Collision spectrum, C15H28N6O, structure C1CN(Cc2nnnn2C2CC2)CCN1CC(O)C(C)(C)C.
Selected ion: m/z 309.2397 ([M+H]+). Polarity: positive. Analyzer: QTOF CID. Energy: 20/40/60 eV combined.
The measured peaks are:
# high
199.182, 309.240
# mid
98.085, 143.119
# low
86.061, 97.077, 100.078, 113.108, 124.100
Collision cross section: 177.0
